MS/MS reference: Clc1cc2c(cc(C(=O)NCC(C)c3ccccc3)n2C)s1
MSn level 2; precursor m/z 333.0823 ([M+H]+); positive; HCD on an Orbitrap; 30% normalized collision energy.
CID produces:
Tall [>30%]: 91.0542 [C7H7+], 171.9983 [C7H7ClNS+], 197.9776 [C8H5ClNOS+] | Medium [5-30%]: 119.0855 [C9H11+], 137.0294 [C7H7NS+], 162.0914 [C10H12NO+]
